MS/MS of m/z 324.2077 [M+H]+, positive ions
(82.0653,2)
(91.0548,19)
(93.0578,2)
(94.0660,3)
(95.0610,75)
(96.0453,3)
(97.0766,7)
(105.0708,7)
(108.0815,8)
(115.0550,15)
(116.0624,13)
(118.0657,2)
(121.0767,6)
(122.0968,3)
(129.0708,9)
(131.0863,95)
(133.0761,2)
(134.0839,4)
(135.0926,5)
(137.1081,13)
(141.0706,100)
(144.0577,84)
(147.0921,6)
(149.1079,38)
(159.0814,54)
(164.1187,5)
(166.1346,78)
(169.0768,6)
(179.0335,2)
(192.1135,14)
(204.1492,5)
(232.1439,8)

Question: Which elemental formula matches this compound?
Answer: C20H25N3O
Question: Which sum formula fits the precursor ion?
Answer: C20H26N3O+
Question: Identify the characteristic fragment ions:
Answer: 91.0548 = benzyl/tropylium
Question: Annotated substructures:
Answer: amide; benzene ring; pyrrolidine; pyrazole
Question: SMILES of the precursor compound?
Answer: Cc1ccccc1C1CC1C(=O)N1CCC(Cc2cnn(C)c2)C1
Question: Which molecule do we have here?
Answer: 1-methyl-4-({1-[2-(2-methylphenyl)cyclopropanecarbonyl]pyrrolidin-3-yl}methyl)-1H-pyrazole
Question: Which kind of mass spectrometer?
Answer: Bruker timsTOF Pro 2
Question: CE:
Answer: 40 eV
Question: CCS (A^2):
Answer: 178.1
